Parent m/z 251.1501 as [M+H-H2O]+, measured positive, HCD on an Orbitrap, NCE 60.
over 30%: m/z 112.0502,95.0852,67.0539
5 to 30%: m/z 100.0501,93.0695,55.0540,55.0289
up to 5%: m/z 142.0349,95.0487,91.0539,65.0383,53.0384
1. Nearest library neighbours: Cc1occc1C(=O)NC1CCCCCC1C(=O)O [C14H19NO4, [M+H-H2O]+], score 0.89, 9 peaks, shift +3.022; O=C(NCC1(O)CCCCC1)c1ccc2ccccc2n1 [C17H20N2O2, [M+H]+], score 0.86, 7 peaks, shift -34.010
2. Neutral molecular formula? C12H20N4O3
3. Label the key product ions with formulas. 112.0502 C4H6N3O+, 95.0852 C7H11+, 67.0539 C5H7+
4. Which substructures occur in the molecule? amide, alcohol
5. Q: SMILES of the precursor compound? C1CCC(O)(CNC(=O)Cn2ncn(C)c2=O)CC1
